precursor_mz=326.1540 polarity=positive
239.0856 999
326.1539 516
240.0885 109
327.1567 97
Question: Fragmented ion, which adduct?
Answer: [M+H]+
Question: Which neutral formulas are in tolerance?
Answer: C15H23N3O3S (+2.2 ppm), C13H25F2N3S2 (+2.9 ppm), C16H24NO4P (+7.5 ppm), C12H27N3O3S2 (-8.2 ppm); 36 CHNOPSFCl formulas within 10 ppm
Question: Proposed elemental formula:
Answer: C15H23N3O3S
Question: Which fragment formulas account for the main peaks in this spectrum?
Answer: 239.0856 C11H15N2O2S+
Question: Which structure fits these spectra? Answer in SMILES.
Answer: c12ccccc1CN(CCC(=O)N(C)C)CCN2S(C)(=O)=O
Question: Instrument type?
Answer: Bruker timsTOF Pro 2
Question: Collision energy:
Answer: 20 eV
Question: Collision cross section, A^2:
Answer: 175.1
